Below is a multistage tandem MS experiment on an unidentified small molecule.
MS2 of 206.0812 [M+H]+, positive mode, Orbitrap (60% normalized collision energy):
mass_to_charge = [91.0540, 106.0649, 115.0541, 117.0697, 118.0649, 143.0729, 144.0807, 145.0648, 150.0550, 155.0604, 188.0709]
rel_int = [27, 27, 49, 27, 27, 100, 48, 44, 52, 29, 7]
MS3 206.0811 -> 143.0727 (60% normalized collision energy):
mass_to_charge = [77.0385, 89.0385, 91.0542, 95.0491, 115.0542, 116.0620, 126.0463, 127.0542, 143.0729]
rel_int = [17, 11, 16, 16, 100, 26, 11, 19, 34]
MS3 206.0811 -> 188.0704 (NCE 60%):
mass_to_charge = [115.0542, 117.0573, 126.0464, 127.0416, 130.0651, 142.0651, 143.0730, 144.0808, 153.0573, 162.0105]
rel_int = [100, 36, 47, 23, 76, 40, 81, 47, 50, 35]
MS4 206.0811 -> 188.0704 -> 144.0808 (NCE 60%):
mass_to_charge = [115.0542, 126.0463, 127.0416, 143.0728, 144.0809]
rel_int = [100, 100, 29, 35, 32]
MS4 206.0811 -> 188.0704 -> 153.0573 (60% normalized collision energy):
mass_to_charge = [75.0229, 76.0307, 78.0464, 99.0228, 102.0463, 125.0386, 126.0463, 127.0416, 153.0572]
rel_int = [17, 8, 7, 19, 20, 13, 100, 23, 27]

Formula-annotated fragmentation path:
C11H12NO3+ -(CH3O3)-> C10H9N+
C11H12NO3+ -(H2O)-> C11H10NO2+ -(CO2)-> C10H10N+
C11H12NO3+ -(H2O)-> C11H10NO2+ -(H3O2)-> C11H7N+
Formula: C11H11NO3
Smiles: O=C1CCCc2cc(C(=O)O)ccc2N1
